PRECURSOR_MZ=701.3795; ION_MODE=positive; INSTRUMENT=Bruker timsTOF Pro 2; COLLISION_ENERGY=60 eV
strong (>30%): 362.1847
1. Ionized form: [2M+Na]+
2. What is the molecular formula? C20H25N3O2
3. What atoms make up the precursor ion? C40H50N6NaO4+
4. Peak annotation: 362.1847 C20H25N3NaO2+
